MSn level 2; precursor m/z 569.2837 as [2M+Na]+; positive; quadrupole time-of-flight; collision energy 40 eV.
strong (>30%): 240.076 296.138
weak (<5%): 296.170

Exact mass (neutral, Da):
273.1477
What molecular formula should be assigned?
C15H19N3O2
Formula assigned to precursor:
C30H38N6NaO4+
Give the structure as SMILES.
Cc1cc(C(=O)N(Cc2ccccn2)C(C)(C)C)on1
